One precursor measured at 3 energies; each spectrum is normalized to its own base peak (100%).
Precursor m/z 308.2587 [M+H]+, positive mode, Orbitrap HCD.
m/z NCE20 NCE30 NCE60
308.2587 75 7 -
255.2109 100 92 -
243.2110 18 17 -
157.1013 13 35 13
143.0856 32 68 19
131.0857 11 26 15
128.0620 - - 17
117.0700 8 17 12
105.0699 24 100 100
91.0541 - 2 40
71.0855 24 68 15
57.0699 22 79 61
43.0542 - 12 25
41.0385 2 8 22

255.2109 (C19H27+) dominates at low energy and 105.0699 (C8H9+) at high energy.
Q: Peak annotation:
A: 255.2109 C19H27+; 243.2110 C18H27+; 157.1013 C12H13+; 143.0856 C11H11+; 131.0857 C10H11+; 117.0700 C9H9+; 105.0699 C8H9+; 91.0541 C7H7+
Q: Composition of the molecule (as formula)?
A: C19H33NO2
Q: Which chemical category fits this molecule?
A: Organonitrogen compounds / Amines
Q: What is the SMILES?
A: CCCCCCCCc1ccc(CCC(N)(CO)CO)cc1
Q: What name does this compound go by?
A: Fingolimod
